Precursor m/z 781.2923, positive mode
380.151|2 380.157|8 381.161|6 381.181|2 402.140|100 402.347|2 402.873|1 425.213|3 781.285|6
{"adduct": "[2M+Na]+", "formula": "C19H20F3N3O2", "instrument": "Bruker timsTOF Pro 2", "collision_energy": "20 eV", "ccs": "270.1"}
